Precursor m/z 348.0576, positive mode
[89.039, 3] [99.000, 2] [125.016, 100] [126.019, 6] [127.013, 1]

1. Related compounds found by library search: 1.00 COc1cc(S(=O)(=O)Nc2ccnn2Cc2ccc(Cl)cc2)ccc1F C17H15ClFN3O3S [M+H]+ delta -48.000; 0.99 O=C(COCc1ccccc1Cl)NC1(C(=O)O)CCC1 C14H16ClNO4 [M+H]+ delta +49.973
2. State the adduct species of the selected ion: [M+H]+
3. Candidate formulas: C16H14ClN3O2S (+2.3 ppm), C18H12ClF2NO2 (-6.2 ppm), C10H13N5O7S (-9.4 ppm); 107 CHNOPSFCl formulas within 10 ppm
4. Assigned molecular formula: C16H14ClN3O2S
5. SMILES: CS(=O)(=O)c1ccc2ncnc(NCc3ccc(Cl)cc3)c2c1
6. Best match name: N-[(4-chlorophenyl)methyl]-6-methanesulfonylquinazolin-4-amine
7. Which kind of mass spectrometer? Bruker timsTOF Pro 2
8. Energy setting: 40 eV
9. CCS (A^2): 185.2
